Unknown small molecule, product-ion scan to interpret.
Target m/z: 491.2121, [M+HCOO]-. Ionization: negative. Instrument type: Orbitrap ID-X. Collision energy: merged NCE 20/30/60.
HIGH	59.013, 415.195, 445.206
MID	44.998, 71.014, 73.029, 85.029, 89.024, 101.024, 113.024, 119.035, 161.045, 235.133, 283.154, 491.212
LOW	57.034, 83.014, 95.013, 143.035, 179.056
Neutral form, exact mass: 446.2152
Deduce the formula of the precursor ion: C22H35O12-
Main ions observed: 445.206 C21H33O10-, 415.195 C20H31O9-, 59.013 C2H3O2-
Formula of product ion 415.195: C20H31O9-
Precursor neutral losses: CH2O2 (formic acid from the adduct) to 445.206
Which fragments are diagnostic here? 113.024 = hexuronic-acid or hexose ring fragment; 59.013 = acetate or sugar cross-ring ion
State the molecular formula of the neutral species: C21H34O10
How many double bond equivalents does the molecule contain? 5
Molecule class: Carbohydrates and carbohydrate conjugates
Biosynthetic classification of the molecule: Terpenoids; Sesquiterpenoids
Which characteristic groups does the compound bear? lactone, ketone, alcohol, glycoside
Give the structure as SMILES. CC(=O)C1CC(C(C)(C)OC2OC(CO)C(O)C(O)C2O)CCC2(CO)OC(=O)CC12
